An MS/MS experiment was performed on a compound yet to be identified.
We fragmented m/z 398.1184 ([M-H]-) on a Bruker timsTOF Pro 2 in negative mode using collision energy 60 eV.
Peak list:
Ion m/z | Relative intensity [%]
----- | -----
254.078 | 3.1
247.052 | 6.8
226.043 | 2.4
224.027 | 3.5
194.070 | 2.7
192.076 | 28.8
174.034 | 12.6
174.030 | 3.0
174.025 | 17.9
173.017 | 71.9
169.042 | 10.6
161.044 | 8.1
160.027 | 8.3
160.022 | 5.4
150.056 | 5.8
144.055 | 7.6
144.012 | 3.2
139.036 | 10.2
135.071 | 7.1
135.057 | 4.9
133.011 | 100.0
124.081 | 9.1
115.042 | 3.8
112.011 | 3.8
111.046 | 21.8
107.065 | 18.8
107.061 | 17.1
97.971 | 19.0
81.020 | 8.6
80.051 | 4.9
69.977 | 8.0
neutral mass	399.1253
precursor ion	C20H20N3O4S-
fragments	150.056 C8H8NO2-; 107.061 C6H7N2-; 80.051 C5H6N-
formula	C20H21N3O4S
groups	ester, amide, benzene ring, thiazole
smiles	c1(C(=O)OCC)sc(NC(=O)c2c(C)noc2C(C)C)nc1-c1ccccc1
